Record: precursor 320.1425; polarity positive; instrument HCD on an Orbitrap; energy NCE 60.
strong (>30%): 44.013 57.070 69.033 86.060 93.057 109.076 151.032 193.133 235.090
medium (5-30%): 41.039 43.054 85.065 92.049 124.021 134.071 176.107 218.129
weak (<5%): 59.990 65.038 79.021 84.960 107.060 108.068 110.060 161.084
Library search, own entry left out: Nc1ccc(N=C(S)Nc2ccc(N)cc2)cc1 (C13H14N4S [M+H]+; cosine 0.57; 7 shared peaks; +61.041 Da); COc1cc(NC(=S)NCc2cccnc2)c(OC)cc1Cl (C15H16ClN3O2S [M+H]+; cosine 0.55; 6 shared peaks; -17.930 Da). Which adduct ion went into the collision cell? [M+H]+. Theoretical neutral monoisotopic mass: 319.1354. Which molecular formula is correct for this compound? C16H21N3O2S. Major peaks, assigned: 93.057 C6H7N+, 69.033 C4H5O+, 57.070 C4H9+. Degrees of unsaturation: 8. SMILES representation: CC(C)CC(=O)Nc1ccc(NC(=S)NC(=O)C2CC2)cc1.
